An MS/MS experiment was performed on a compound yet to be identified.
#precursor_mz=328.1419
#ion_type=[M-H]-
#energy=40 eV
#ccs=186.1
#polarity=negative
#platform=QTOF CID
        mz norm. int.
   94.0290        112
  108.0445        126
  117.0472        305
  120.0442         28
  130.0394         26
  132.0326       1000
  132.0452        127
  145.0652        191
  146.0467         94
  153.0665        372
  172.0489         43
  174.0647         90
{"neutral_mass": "329.1488", "precursor_ion": "C16H18N5O3-", "fragments": "153.0665 C7H9N2O2-, 117.0472 C7H5N2-, 108.0445 C6H6NO-", "formula": "C16H19N5O3", "rdbe": "10", "groups": "amide; lactam; pyridine; pyrazole", "smiles": "Cn1cc(-n2cc(C(=O)NC3CCCCNC3=O)ccc2=O)cn1"}
